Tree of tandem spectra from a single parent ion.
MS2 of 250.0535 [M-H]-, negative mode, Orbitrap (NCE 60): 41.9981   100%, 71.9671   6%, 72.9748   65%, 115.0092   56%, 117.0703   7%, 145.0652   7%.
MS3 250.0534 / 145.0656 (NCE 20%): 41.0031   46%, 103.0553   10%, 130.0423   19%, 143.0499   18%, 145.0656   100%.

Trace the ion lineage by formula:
C12H12NO3S-, minus C2H3NO2S gives C10H9O-
Neutral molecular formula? C12H13NO3S
Enter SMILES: O=C1NC(C(=O)O)CSC1Cc1ccccc1
